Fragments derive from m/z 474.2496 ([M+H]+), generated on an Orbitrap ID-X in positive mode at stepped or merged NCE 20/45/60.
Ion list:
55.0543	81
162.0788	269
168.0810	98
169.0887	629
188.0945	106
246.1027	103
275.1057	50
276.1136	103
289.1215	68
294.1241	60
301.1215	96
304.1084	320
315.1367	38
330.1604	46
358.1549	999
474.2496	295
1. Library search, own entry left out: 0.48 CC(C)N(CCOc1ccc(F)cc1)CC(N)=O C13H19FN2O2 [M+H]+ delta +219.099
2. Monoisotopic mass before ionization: 473.2427
3. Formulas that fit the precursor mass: C27H31N5O3 (-0.8 ppm), C18H33FN9O3P (-1.0 ppm), C16H36FN7O6S (-1.8 ppm), C22H40ClN5S2 (+2.0 ppm); 66 CHNOPSFCl formulas within 5 ppm
4. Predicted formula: C27H31N5O3
5. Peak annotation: 358.1549 C22H20N3O2+; 304.1084 C18H14N3O2+; 169.0887 C12H11N+
6. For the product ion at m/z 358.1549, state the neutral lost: C5H12N2O
7. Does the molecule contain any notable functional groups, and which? amide, alcohol, methoxy, primary amine, benzene ring, indole, piperidine
8. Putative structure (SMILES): COc1cc(C(=O)N2CCC(O)C(N)C2)cc2nc(-c3cc4ccccc4n3CC3CC3)n(C)c12
